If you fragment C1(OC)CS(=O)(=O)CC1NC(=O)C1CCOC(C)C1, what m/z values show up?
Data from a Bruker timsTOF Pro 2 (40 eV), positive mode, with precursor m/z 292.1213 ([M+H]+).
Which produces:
strong (>30%): 81.0700 [C6H9+] 127.0759 [C7H11O2+] 166.0542 [C5H12NO3S+]
medium (5-30%): 69.0334 [C4H5O+] 69.0697 [C5H9+] 70.0654 [C4H8N+] 79.0544 [C6H7+] 83.0489 [C5H7O+] 99.0813 [C6H11O+] 109.0657 [C7H9O+] 134.0262 [C4H8NO2S+]
weak (<5%): 71.0476 [C4H7O+] 77.0405 [C3H9S+] 85.0641 [C5H9O+] 97.0654 [C6H9O+] 114.0570 [C5H8NO2+]
CCS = 163.0
